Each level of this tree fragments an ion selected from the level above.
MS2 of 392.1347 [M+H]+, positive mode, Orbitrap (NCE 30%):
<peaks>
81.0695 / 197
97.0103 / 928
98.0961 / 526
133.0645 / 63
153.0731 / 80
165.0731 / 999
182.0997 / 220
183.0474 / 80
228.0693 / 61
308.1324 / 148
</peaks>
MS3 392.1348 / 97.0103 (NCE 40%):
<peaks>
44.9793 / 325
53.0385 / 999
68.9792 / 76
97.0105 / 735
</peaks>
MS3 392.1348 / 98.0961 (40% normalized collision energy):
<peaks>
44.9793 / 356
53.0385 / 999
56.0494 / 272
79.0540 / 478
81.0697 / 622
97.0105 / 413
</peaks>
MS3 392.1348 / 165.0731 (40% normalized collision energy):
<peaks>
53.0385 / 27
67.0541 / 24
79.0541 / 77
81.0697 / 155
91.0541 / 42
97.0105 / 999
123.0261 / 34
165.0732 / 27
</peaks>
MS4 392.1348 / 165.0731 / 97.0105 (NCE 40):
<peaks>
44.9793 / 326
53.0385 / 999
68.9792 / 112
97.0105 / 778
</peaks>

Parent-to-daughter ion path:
C20H26NO3S2+, minus C15H21NO3S gives C5H5S+
C20H26NO3S2+, minus C14H14O3S2 gives C6H12N+
C20H26NO3S2+, minus C10H13NO3S gives C10H13S+, minus C5H8 gives C5H5S+
Q: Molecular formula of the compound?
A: C20H25NO3S2
Q: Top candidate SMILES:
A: CS(=O)(=O)c1ccc(CCC(=O)NCC2(c3cccs3)CCCC2)cc1
